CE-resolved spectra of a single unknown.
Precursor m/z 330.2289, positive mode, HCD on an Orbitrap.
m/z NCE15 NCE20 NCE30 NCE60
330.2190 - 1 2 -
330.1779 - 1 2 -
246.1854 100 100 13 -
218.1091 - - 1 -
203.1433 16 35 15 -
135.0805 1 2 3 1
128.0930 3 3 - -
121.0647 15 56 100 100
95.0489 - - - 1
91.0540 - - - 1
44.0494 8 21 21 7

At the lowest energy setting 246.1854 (C16H24NO+) is the base peak; at the highest, 121.0647 (C8H9O+) is.
Question: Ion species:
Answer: [M+H]+
Question: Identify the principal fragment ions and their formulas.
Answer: 246.1854 C16H24NO+, 203.1433 C14H19O+, 121.0647 C8H9O+, 44.0494 C2H6N+
Question: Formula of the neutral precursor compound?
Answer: C18H27N5O
Question: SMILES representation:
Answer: COc1ccc(C2(CNC(C)c3nnnn3C)CCCCC2)cc1
